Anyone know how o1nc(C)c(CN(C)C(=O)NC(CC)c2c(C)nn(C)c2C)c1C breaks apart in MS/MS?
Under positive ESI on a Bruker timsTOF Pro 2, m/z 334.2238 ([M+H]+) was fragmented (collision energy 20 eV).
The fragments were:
334.224=1.00 151.123=0.78 194.129=0.66 111.092=0.52
110.060=0.13 167.118=0.09 224.140=0.04
CCS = 172.2
